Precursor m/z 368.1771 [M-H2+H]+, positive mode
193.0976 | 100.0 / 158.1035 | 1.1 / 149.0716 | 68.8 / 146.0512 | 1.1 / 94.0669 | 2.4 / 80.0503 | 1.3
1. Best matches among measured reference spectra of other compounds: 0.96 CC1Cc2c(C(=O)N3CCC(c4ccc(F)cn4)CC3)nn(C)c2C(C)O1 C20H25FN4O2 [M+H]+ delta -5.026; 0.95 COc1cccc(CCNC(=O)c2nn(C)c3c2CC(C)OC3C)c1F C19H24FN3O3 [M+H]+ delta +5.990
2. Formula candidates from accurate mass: C12H26F2N7O2P (+0.3 ppm), C21H24FN3O2 (+0.6 ppm), C18H28ClF4N (+2.3 ppm), C16H30F2NO4P (-7.0 ppm), C18H25F6N (-9.9 ppm); 51 CHNOPSFCl formulas within 10 ppm
3. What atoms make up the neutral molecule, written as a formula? C21H24FN3O2
4. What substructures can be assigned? amide; benzene ring; pyrazole; aryl fluoride
5. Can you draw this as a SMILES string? CC1Cc2c(C(=O)N3CC=C(c4ccccc4F)CC3)nn(C)c2C(C)O1
6. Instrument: Bruker timsTOF Pro 2
7. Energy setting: 40 eV
8. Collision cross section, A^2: 191.9
